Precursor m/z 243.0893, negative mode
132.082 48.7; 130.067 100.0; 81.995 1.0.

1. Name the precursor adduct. [M-H]-
2. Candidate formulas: C7H15F3N4S (-1.5 ppm), C6H18Cl2N6 (-1.7 ppm), C12H12N4O2 (+2.3 ppm), C10H17N2O3P (-4.5 ppm); 16 CHNOPSFCl formulas within 10 ppm
3. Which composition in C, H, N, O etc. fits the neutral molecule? C12H12N4O2
4. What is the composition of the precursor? C12H11N4O2-
5. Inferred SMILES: Cc1cccc2c1CCN2C(=O)c1nc(=O)[nH][nH]1
6. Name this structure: 5-(4-methyl-2,3-dihydro-1H-indole-1-carbonyl)-2,3-dihydro-1H-1,2,4-triazol-3-one
7. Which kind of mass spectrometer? Bruker timsTOF Pro 2
8. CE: 40 eV
9. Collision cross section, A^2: 160.0
